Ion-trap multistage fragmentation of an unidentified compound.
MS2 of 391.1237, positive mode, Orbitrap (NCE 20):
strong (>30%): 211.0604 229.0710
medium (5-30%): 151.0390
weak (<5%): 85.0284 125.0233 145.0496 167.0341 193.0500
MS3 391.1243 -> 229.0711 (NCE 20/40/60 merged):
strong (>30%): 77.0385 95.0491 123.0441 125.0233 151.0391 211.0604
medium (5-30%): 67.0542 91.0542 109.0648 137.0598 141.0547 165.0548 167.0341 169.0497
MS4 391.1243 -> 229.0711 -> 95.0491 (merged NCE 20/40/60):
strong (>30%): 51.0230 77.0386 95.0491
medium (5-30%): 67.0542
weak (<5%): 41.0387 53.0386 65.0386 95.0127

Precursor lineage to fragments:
C16H23O11+ -(C6H10O5)-> C10H13O6+ -(C4H6O5)-> C6H7O+
ADDUCT: [M+H]+
FORMULA: C16H22O11
CLASS: Organic oxygen compounds > Organooxygen compounds
SMILES: CC1OC(=O)CC2C(C(=O)O)=COC(OC3OC(CO)C(O)C(O)C3O)C12
